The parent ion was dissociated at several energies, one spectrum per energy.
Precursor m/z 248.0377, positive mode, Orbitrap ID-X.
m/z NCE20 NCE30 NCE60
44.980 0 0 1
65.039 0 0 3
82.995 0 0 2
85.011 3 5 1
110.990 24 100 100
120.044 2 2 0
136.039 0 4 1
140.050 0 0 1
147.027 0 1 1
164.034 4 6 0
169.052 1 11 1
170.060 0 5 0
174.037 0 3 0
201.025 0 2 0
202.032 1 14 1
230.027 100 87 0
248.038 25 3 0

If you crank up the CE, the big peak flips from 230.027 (C12H8NO2S+) to 110.990 (C5H3OS+).
1. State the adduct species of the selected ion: [M+H]+
2. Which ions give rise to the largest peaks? 230.027 C12H8NO2S+; 202.032 C11H8NOS+; 110.990 C5H3OS+
3. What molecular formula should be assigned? C12H9NO3S
4. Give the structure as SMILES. O=C(O)c1cccc(NC(=O)c2cccs2)c1
